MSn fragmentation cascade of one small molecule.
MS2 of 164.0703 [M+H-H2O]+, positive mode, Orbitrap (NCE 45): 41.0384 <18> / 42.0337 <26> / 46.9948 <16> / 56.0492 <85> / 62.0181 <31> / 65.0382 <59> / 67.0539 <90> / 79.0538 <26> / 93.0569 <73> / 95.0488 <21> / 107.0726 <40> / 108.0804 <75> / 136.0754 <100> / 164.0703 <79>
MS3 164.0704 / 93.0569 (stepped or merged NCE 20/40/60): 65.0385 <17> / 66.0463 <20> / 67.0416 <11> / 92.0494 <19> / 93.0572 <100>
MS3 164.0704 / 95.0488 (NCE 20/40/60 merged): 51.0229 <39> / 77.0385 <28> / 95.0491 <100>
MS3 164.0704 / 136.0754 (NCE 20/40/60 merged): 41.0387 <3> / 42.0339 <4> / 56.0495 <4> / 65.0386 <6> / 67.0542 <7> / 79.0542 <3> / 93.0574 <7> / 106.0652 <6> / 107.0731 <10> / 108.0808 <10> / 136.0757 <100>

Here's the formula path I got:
C9H10NO2+, minus C3H3O2 gives C6H7N+
C9H10NO2+, minus CO gives C8H10NO+
MolecularFormula: C9H11NO3
Can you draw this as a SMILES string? CC1CCc2onc(C(=O)O)c2C1
